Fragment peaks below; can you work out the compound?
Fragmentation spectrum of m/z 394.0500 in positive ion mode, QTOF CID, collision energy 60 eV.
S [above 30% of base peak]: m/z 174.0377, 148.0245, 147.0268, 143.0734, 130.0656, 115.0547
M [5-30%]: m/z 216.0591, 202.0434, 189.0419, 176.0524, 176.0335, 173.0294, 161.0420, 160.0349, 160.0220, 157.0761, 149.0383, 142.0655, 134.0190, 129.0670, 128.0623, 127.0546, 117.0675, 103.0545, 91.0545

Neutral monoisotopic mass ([M+H]+): 394.0500 - 1.0073 = 393.0427 Da
198 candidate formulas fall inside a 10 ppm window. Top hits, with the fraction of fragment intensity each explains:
C12H11N9O3S2 +0.2 ppm, 100%
C10H10F6N5O3P +0.5 ppm, 100%
C16H12FN3O6S -0.9 ppm, 100%
C17H13F2N3O2S2 +2.5 ppm, 100%
Coverage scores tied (C17H13F2N3O2S2, C12H11N9O3S2); formula set to C17H13F2N3O2S2 (+2.5 ppm, RDBE 12).
How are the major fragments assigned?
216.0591 C11H10N3S+, loss of C6H4F2O2S
202.0434 C10H8N3S+, loss of C7H6F2O2S
173.0294 C10H7NS+, loss of C7H7F2N2O2S
115.0547 C9H7+, loss of C8H7F2N3O2S2
103.0545 C8H7+, loss of C9H7F2N3O2S2
91.0545 C7H7+, loss of C10H7F2N3O2S2
Each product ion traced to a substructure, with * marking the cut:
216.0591 *Nc1nnc(C2(c3ccccc3)CC2)s1
115.0547 *C1(c2ccccc2)CC1
What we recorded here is 2,6-difluoro-N-[5-(1-phenylcyclopropyl)-1,3,4-thiadiazol-2-yl]benzene-1-sulfonamide, with formula C17H13F2N3O2S2 and SMILES O=S(=O)(Nc1nnc(C2(c3ccccc3)CC2)s1)c1c(F)cccc1F.
